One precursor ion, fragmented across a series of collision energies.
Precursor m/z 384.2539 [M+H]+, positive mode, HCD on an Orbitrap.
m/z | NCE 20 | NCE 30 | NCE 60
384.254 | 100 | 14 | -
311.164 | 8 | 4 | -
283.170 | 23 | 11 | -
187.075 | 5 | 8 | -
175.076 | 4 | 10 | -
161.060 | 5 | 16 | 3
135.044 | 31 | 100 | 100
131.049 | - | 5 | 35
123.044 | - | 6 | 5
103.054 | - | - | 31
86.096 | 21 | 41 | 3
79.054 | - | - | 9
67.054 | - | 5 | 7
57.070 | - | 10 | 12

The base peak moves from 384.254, C24H34NO3+, at the lowest energy to 135.044, C8H7O2+, at the highest.
Assign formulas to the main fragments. 283.170 C19H23O2+, 161.060 C10H9O2+, 135.044 C8H7O2+, 131.049 C9H7O+, 103.054 C8H7+, 86.096 C5H12N+, 57.070 C4H9+
Predicted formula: C24H33NO3
Identify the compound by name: guineensine
Predicted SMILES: CC(C)CNC(=O)C=CC=CCCCCCCC=Cc1ccc2c(c1)OCO2
